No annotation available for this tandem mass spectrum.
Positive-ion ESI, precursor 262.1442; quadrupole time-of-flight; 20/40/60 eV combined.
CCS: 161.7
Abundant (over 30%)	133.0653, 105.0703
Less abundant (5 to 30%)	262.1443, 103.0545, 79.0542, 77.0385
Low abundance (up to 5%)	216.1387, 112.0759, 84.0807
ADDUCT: [M+H]+
FORMULA: C15H19NO3
SMILES: Cc1ccc(C(=O)N2CCC(C)(C(=O)O)C2)cc1C
